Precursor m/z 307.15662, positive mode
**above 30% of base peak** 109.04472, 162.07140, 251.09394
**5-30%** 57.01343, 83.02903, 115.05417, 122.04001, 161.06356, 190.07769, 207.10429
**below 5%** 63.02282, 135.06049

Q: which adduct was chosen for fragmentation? [M+H]+
Formulas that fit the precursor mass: C15H19FN4O2 (+0.5 ppm), C7H21ClF2N8O (-0.5 ppm), C16H23N2O2P (-1.2 ppm), C12H23ClF4N2 (+2.5 ppm), C14H23FO6 (+4.8 ppm); 15 CHNOPSFCl formulas within 5 ppm
Identify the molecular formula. C15H19FN4O2
Signature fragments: 109.04472 = fluorobenzyl
Any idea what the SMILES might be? CC(C)(C)OC(=O)NCc1cn(Cc2ccccc2F)nn1
Instrument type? Orbitrap ID-X, MSn scans merged into one pseudo-MS2
Collision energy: NCE 15/20/40/60 merged
